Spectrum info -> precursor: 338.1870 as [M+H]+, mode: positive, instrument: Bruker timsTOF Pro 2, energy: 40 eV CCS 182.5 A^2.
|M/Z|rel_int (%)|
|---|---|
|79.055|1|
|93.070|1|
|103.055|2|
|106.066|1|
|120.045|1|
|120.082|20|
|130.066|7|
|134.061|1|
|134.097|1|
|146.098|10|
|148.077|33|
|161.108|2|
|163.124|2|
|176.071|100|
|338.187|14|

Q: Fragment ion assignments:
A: 176.071 C10H10NO2+; 148.077 C9H10NO+; 146.098 C10H12N+; 130.066 C9H8N+; 120.082 C8H10N+
Q: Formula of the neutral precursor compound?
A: C20H23N3O2
Q: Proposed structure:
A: N1(C(=O)c2cc(=O)[nH]c3c2CCCC3)CCCC(c2ccccn2)C1
